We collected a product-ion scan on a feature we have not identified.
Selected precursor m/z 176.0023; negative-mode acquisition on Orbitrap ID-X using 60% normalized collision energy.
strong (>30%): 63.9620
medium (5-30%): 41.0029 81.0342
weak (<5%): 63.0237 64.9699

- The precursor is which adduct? [M-H]-
- Neutral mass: 177.0096
- Elemental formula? C5H7NO4S
- Identify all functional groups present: sulfonamide, furan
- What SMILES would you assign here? Cc1ccc(S(=O)(=O)NO)o1
- Best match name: Cimlanod
